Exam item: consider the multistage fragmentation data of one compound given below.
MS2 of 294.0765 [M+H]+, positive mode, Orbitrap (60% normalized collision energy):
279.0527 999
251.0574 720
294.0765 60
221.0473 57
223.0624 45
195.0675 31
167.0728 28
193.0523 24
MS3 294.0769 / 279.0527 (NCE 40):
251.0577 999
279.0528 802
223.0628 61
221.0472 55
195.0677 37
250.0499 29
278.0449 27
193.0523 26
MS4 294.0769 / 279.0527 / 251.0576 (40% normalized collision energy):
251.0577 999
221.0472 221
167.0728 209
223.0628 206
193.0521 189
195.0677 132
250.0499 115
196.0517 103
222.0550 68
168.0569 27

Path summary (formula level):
C17H12NO4+, minus CH3 gives C16H9NO4+, minus CO gives C15H9NO3+
FORMULA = C17H11NO4
CLASS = Alkaloids and derivatives > Aristolactams
NP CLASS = Alkaloids / Tyrosine alkaloids / Aporphine alkaloids
SMILES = c12cc3c4c(cc5c(OC)cccc5c4c1OCO2)NC3=O
NAME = Aristololactam
